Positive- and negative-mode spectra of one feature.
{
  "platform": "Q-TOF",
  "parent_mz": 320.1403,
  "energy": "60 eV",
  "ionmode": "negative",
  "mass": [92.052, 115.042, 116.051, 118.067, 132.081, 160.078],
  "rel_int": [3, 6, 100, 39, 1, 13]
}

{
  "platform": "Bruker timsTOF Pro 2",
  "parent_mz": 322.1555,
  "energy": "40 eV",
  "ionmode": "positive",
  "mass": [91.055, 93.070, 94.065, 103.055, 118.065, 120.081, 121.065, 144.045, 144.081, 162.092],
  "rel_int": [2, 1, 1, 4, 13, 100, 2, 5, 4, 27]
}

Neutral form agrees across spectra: 321.1476 from 320.1403 as [M-H]-; 321.1482 from 322.1555 as [M+H]+.
1. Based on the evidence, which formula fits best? C19H19N3O2
2. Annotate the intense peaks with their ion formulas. from the [M+H]+ precursor, 162.092 C10H12NO+; 144.081 C10H10N+; 144.045 C9H6NO+; 120.081 C8H10N+; 118.065 C8H8N+
3. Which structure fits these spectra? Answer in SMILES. CC(=O)Nc1cccc(C(C)NC(=O)c2cc3ccccc3[nH]2)c1
